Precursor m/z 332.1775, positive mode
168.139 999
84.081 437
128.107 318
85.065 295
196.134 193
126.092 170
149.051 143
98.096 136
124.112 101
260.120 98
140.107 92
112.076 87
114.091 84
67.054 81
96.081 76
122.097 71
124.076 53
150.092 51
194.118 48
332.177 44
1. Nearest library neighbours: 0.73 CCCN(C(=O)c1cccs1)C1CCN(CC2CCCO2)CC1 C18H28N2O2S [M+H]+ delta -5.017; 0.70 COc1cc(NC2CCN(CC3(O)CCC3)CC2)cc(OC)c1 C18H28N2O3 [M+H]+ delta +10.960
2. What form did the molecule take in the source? [M+H]+
3. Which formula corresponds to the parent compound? C18H22FN3O2
4. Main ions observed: 168.139 C10H18NO+, 128.107 C7H14NO+, 84.081 C5H10N+
5. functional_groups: tertiary amine, benzene ring, piperidine, aryl fluoride
6. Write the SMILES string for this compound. Fc1cccc(-c2noc(C3CCCN(CC4CCCO4)C3)n2)c1
7. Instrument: Bruker timsTOF Pro 2
8. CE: 40 eV
9. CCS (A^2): 186.9
